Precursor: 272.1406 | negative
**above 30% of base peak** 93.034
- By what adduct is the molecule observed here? [M-H]-
- Chemical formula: C15H19N3O2
- Report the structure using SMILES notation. CCC(C)n1nccc1NC(=O)COc1ccccc1
- Instrument: Bruker timsTOF Pro 2
- Energy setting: 40 eV
- CCS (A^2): 186.5
